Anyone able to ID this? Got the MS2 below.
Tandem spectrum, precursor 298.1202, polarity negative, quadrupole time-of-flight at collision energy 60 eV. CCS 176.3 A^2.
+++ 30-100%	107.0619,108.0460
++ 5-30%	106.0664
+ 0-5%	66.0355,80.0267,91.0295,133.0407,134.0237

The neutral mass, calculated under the [M-H]- assumption, is 298.1202 + 1.0073 = 299.1275 Da.
A 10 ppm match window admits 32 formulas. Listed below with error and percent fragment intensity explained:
C9H17N9OS -0.7 ppm, 100%
C16H17N3O3 +1.6 ppm, 100%
C13H18FN3O4 -2.2 ppm, 100%
C11H18ClN7O +4.5 ppm, 100%
C10H18N7O2P +5.1 ppm, 100%
Result: C16H17N3O3 (+1.6 ppm, RDBE 10). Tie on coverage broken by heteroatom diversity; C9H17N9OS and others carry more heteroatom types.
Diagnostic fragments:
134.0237 C7H4NO2-, loss of C9H12N2O
133.0407 C7H5N2O-, loss of C9H11NO2
108.0460 C6H6NO-, loss of C10H10N2O2
107.0619 C6H7N2-, loss of C10H9NO3
106.0664 C7H8N-, loss of C9H8N2O3
Interpreted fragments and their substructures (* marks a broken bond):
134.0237 *Oc1cccc(NC(*)=O)c1
108.0460 *Nc1cccc(O*)c1
106.0664 *c1cc[nH]c1C1CC1
Assigned: N-[3-(carbamoylmethoxy)phenyl]-2-cyclopropyl-1H-pyrrole-3-carboxamide / C16H17N3O3 / NC(=O)COc1cccc(NC(=O)c2cc[nH]c2C2CC2)c1
